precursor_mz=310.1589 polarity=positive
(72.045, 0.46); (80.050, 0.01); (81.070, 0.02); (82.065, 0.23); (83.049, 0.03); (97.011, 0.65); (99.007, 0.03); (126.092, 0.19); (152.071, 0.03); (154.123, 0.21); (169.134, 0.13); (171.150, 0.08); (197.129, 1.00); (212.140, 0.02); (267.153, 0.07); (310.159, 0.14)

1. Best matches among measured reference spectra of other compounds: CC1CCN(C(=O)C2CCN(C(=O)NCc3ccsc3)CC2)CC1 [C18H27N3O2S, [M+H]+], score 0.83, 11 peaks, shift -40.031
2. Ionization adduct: [M+H]+
3. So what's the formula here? C15H23N3O2S
4. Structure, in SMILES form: c1sccc1CNC(=O)N1CCC(CC(=O)N(C)C)CC1
5. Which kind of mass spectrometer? Bruker timsTOF Pro 2
6. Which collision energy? stepped 20/40/60 eV
7. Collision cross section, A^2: 167.6
